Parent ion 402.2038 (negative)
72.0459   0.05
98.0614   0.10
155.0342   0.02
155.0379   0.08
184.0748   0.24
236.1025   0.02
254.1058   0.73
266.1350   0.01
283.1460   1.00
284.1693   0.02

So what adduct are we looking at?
[M+HCOO]-
Exact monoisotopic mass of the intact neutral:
357.2052
Provide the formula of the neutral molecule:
C20H27N3O3
Formula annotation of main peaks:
283.1460 C17H19N2O2-; 184.0748 C12H10NO-; 155.0379 C10H5NO-; 98.0614 C5H8NO-; 72.0459 C3H6NO-
So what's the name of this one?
2-{1-[2-(1-ethyl-1H-indol-3-yl)acetyl]-3-hydroxypiperidin-3-yl}-N-methylacetamide
Proposed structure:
CCn1cc(CC(=O)N2CCCC(O)(CC(=O)NC)C2)c2ccccc21
Instrument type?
Bruker timsTOF Pro 2
Collision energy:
40 eV
Collision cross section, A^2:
193.8
